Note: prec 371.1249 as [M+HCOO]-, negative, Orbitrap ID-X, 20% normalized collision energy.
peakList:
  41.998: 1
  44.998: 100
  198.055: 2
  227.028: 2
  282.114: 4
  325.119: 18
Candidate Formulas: C18H18N2O4 (+0.1 ppm), C13H19ClN6O2 (+2.7 ppm), C11H15F5N6 (-3.5 ppm), C13H27ClN2OS2 (+4.2 ppm), C21H17F3 (-4.7 ppm); 28 CHNOPSFCl formulas within 5 ppm
Formula: C18H18N2O4
Fragments: 325.119 C18H17N2O4-; 282.114 C17H16NO3-
Groups: amide, benzene ring
Smiles: Cn1c(C(=O)NCC2CCCO2)cc2c(=O)oc3ccccc3c21
Name: 1-METHYL-4-OXO-N-[(OXOLAN-2-YL)METHYL]-1H,4H-CHROMENO[4,3-B]PYRROLE-2-CARBOXAMIDE
